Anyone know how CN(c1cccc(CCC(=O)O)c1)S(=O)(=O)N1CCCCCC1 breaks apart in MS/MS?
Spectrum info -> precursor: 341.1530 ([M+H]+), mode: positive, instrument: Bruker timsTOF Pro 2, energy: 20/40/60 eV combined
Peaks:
161.0836 = 100 C10H11NO+ / 179.0942 = 95 C10H13NO2+ / 178.0866 = 74 C10H12NO2+ / 259.1807 = 60 / 134.0967 = 59 C9H12N+ / 118.0654 = 56 C8H8N+ / 160.0761 = 50 C10H10NO+ / 98.0969 = 48 C6H12N+ / 136.0761 = 46 C8H10NO+ / 132.0810 = 40 C9H10N+ / 124.0760 = 31 / 119.0727 = 30 C8H9N+
